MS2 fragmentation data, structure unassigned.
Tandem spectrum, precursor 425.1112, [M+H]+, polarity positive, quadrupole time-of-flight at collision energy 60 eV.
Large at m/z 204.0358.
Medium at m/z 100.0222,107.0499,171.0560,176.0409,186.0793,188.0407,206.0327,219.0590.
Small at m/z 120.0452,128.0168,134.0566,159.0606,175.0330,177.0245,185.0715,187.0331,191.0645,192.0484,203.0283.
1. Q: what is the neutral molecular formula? C21H20N4O2S2
2. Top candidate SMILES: COc1ccccc1N(C(C)=O)c1nc(CSc2nc(C)cc(C)c2C#N)cs1
